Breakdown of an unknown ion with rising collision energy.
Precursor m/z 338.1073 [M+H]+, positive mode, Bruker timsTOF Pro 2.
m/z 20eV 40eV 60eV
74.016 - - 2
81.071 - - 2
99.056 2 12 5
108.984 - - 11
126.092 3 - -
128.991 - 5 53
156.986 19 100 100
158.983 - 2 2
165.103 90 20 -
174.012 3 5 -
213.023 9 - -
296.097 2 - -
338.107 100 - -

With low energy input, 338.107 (C16H18ClFN3O2+) is the prominent product ion; with high energy input, 156.986 (C7H3ClFO+) is.
FRAGMENTS: 165.103 C9H13N2O+, 156.986 C7H3ClFO+, 128.991 C6H3ClF+, 108.984 C6H2Cl+, 99.056 C4H7N2O+
FORMULA: C16H17ClFN3O2
SMILES: Cc1nnc(CC2CCC(NC(=O)c3c(F)cccc3Cl)C2)o1
